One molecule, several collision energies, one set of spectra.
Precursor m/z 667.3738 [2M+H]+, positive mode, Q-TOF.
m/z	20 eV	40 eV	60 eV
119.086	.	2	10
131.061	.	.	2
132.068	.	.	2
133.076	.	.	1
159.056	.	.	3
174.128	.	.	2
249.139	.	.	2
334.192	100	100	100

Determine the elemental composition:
C21H23N3O
Structure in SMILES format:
Cc1ccc(CN(C(=O)Cc2c[nH]c3ncccc23)C2CC2)cc1C
